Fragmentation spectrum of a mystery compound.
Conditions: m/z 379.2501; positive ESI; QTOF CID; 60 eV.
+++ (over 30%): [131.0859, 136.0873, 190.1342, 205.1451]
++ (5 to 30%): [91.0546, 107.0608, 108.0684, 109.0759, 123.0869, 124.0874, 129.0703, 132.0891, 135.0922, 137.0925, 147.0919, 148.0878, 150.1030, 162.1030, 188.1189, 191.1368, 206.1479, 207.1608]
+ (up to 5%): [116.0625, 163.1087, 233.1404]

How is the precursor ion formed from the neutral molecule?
[M+H]+
So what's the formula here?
C23H30N4O
Structure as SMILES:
Cc1cc(N2CCC(NC(=O)CC3CCCc4ccccc43)CC2)nc(C)n1
